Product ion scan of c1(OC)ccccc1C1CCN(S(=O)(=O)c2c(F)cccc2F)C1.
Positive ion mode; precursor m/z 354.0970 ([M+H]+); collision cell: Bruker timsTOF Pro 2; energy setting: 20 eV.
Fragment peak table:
below 5%: 121.0654 / 119.0494
5-30%: 354.0968 / 248.0375 / 206.0088 / 176.9821
above 30% of base peak: 246.0402 / 161.0968
Collision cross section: 168.6
